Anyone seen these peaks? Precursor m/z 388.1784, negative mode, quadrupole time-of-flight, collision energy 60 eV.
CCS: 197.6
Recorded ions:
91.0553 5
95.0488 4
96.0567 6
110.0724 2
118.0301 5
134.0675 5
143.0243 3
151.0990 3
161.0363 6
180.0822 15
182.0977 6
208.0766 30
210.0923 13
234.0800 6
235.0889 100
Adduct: [M-H]-
Neutral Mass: 389.1852
Precursor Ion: C22H22N5O2-
Fragments: 235.0889 C15H11N2O-; 234.0800 C13H8N5-; 210.0923 C14H12NO-; 208.0766 C14H10NO-; 182.0977 C13H12N-; 180.0822 C13H10N-; 161.0363 C8H5N2O2-; 96.0567 C4H6N3-
Formula: C22H23N5O2
Rdbe: 14
Groups: amide, benzene ring
Smiles: O=C(Nc1ccccc1C(=O)NC1CCc2nc(C)nn2C1)c1cccc(C)c1
Name: N-{2-methyl-5H,6H,7H,8H-[1,2,4]triazolo[1,5-a]pyridin-6-yl}-2-(3-methylbenzamido)benzamide
